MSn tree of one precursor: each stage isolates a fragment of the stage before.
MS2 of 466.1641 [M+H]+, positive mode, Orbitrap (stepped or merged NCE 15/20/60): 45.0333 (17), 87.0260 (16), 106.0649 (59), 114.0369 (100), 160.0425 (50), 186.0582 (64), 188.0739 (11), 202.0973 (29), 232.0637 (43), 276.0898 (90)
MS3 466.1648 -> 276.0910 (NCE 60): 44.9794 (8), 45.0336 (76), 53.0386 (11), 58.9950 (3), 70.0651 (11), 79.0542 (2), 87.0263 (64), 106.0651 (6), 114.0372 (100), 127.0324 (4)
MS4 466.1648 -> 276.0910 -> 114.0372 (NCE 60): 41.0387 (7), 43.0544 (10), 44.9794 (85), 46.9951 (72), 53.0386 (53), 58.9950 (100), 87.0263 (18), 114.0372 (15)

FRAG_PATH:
C21H28N3O7S+ -(C10H10N2O2)-> C11H18NO5S+ -(C6H10O5)-> C5H8NS+
formula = C21H27N3O7S
class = Lactams / Beta lactams
smiles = CCOC(=O)OC(C)OC(=O)C1N2C(=O)C(NC(=O)C(N)c3ccccc3)C2SC1(C)C
name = bacampicillin
